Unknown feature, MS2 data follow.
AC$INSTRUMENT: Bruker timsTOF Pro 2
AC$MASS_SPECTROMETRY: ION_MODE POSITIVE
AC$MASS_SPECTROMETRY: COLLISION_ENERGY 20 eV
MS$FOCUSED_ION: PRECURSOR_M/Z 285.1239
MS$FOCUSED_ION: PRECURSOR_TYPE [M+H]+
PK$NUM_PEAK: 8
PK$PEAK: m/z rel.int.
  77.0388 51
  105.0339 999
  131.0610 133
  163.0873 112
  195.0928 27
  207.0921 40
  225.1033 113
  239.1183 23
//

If [M+H]+ is correct, the neutral compound is 285.1239 - 1.0073 = 284.1166 Da.
Against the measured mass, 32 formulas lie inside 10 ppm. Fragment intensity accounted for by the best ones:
C16H16N2O3 +1.9 ppm, 100%
C11H17ClN6O +4.9 ppm, 94%
C10H17N6O2P +5.5 ppm, 97%
C9H13FN8O2 +7.3 ppm, 97%
Parsimony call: C16H16N2O3 (+1.9 ppm, RDBE 10) beats C10H17N6O2P, which covers the fragments equally but needs more heteroatom kinds.
Formulas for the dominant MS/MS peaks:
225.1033 C14H13N2O+, loss of C2H4O2
207.0921 C14H11N2+, loss of C2H6O3
163.0873 C9H11N2O+, loss of C7H6O2
131.0610 C8H7N2+, loss of C8H10O3
105.0339 C7H5O+, loss of C9H12N2O2; benzoyl
77.0388 C6H5+, loss of C10H12N2O3; phenyl
The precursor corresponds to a C16H16N2O3 species with structure COCC(=O)Nc1ccccc1NC(=O)c1ccccc1.
